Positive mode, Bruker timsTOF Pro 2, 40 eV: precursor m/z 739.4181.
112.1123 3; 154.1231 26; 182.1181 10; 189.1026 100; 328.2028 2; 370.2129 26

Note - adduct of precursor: [2M+H]+. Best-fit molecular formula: C21H27N3O3. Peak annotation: 370.2129 C21H28N3O3+, 189.1026 C11H13N2O+, 182.1181 C10H16NO2+, 154.1231 C9H16NO+, 112.1123 C7H14N+. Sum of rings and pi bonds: 10. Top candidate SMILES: CC(=O)NC1(C(=O)Nc2cccc(-c3nc(C)c(C)o3)c2)CCC(C)CC1.
